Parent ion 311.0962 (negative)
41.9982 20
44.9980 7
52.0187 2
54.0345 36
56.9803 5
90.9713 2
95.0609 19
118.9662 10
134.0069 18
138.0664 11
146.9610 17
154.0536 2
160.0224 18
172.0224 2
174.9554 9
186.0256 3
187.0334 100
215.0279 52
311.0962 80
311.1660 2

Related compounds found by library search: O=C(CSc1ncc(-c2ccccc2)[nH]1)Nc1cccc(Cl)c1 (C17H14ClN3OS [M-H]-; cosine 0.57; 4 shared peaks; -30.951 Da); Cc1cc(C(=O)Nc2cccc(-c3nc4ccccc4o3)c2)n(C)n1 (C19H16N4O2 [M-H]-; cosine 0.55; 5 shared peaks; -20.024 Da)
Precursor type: [M-H]-
Candidate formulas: C15H18ClFN2O2 (-1.9 ppm), C8H15ClF2N8O (+3.0 ppm), C16H16N4OS (-3.2 ppm); 25 CHNOPSFCl formulas within 5 ppm
Give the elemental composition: C16H16N4OS
Which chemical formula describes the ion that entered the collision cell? C16H15N4OS-
Which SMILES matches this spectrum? c1cnc(-c2ccsc2)c(CNC(=O)c2cc(C)nn2C)c1
Which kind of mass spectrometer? Orbitrap ID-X, MSn scans merged into one pseudo-MS2
Collision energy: merged NCE 20/30/40/60
